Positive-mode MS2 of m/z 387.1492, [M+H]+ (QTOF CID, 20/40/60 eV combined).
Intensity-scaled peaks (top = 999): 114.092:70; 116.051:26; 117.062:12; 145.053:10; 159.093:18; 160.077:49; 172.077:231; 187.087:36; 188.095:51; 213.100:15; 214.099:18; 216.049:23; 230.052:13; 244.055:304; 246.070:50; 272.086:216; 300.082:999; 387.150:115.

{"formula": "C19H22N4O3S", "smiles": "COc1ccc2c(C)cc3nnc(SC(C)C(=O)N4CCOCC4)n3c2c1"}
